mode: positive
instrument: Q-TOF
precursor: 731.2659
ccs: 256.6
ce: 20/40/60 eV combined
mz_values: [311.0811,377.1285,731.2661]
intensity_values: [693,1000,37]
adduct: [2M+Na]+
formula: C20H19FN2O3
